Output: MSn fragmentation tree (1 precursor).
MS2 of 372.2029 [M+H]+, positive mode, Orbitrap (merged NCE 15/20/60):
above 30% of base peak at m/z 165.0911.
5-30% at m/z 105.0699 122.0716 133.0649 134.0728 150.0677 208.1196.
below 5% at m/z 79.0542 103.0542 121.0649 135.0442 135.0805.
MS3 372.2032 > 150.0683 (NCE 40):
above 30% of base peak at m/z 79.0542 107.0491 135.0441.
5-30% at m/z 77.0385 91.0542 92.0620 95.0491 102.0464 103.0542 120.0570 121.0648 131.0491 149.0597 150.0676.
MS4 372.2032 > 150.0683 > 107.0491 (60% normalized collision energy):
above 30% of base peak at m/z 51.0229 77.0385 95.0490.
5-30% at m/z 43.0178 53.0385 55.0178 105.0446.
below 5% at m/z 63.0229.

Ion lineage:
C19H26N5O3+ -(C10H16N5O)-> C9H10O2+ -(C2H3O)-> C7H7O+
formula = C19H25N5O3
smiles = CC(NC(=O)N1CCN(c2ncccn2)CC1)c1ccc(OC)c(OC)c1
